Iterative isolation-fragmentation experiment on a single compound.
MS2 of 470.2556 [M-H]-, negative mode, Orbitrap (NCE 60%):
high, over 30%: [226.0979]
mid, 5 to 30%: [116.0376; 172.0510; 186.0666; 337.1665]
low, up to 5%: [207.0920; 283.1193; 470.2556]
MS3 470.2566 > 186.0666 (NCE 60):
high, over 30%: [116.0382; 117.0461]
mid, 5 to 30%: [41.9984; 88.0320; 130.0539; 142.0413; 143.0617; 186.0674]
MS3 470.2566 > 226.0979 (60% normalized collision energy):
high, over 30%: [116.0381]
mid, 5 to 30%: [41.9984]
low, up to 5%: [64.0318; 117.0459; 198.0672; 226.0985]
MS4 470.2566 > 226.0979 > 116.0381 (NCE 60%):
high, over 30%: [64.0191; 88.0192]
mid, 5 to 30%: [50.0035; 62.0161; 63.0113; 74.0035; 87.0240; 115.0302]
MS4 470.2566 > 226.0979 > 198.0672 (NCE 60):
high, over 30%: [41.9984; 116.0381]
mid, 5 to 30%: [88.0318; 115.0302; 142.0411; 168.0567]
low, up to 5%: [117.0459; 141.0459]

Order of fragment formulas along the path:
C28H32N5O2- -(C18H24N2O)-> C10H8N3O-
C28H32N5O2- -(C15H20N2O)-> C13H12N3O- -(C6H8NO)-> C7H4N2-
C28H32N5O2- -(C15H20N2O)-> C13H12N3O- -(C2H4)-> C11H8N3O-
Which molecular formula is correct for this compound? C28H33N5O2
Structure, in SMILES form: CC1Cc2ccccc2N1C1CCN(C(=O)C2CCCN(C(=O)c3ccc4[nH]ncc4c3)C2)CC1
